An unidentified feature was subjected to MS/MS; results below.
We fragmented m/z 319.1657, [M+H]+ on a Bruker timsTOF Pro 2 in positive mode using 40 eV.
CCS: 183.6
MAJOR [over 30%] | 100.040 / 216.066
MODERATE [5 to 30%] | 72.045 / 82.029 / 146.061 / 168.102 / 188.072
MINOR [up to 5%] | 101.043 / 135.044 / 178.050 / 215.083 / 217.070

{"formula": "C17H22N2O4", "smiles": "Cc1ccc(C(=O)O)cc1NC(=O)CCC(=O)NC1CCCC1", "name": "3-[3-(cyclopentylcarbamoyl)propanamido]-4-methylbenzoic acid"}
